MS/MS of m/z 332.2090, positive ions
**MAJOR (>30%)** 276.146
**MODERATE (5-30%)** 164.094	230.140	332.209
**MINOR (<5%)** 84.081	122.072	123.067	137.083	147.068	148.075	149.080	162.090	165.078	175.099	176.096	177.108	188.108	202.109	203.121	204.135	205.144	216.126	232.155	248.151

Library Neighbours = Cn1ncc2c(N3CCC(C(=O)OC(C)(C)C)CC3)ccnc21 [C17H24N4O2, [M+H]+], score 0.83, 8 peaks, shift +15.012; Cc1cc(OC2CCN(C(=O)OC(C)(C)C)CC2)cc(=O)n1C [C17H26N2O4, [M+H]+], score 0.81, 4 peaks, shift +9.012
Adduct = [M+H]+
Neutral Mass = 331.2008
Formula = C17H25N5O2
Smiles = CCc1cc(N2CCCCC2C(=O)OC(C)(C)C)n2ncnc2n1
Instrument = Bruker timsTOF Pro 2
Collision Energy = 20/40/60 eV combined
Ccs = 182.0
